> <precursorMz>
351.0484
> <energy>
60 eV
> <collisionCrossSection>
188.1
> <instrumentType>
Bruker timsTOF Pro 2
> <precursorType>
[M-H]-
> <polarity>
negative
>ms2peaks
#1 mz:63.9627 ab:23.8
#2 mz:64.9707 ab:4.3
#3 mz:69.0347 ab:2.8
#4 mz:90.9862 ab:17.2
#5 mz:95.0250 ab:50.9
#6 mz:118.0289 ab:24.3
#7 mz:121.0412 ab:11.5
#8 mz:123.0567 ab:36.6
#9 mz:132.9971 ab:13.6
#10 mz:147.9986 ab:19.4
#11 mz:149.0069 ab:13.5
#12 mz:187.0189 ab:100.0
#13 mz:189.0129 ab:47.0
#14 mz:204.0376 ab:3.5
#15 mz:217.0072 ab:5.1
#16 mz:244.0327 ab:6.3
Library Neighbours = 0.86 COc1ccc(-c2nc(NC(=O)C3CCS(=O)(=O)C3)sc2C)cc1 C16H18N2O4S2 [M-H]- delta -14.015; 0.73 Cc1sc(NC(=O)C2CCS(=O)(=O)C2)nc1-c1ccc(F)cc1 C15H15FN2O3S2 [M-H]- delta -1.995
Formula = C15H16N2O4S2
Fragments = 244.0327 C12H8N2O2S-, 217.0072 C10H5N2O2S-, 189.0129 C9H5N2OS-, 132.9971 C4H5O3S-, 90.9862 C2H3O2S-, 64.9707 HO2S-, 63.9627 O2S-
Smiles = COc1ccc(-c2csc(NC(=O)C3CCS(=O)(=O)C3)n2)cc1
